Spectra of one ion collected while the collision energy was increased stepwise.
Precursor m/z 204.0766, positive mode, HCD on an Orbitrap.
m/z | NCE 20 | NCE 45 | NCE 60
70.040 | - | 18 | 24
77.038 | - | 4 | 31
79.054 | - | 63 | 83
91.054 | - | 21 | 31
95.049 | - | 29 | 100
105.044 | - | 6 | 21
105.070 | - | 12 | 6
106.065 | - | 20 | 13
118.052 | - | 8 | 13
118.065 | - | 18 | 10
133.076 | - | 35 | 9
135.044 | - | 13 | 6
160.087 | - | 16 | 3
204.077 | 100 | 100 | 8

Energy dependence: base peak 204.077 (C10H10N3O2+) at low CE -> 95.049 (C6H7O+) at high CE.
adduct	[M+H]+
formula	C10H9N3O2
smiles	Cc1cc(-n2cncn2)ccc1C(=O)O
